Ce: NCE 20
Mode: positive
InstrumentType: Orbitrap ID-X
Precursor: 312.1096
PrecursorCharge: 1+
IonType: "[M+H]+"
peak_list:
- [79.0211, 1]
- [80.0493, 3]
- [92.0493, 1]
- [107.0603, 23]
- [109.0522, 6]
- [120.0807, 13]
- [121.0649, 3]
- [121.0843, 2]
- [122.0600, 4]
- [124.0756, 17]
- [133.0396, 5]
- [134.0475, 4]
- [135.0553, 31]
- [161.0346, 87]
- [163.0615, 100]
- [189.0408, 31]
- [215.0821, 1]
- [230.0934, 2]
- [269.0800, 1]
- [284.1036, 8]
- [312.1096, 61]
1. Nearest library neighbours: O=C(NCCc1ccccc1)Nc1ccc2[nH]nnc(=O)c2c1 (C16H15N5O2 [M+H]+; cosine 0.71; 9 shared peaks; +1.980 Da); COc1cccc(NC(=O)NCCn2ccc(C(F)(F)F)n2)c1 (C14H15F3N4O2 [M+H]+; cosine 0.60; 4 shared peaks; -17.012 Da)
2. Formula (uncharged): C15H13N5O3
3. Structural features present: methoxy; urea; benzene ring
4. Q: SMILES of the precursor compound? COc1ccc(NC(=O)Nc2ccc3[nH]nnc(=O)c3c2)cc1
